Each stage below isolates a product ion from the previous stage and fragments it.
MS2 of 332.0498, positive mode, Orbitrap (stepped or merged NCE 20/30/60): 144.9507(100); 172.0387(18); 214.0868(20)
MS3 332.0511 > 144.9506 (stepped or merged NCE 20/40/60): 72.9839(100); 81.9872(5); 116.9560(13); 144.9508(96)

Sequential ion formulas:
C17H15ClNO2S+ -(C12H13NO)-> C5H2ClOS+
Question: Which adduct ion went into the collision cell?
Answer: [M+H-H2O]+
Question: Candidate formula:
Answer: C17H16ClNO3S
Question: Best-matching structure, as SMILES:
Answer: CC(C)N1C(=O)C(O)(CC(=O)c2ccc(Cl)s2)c2ccccc21
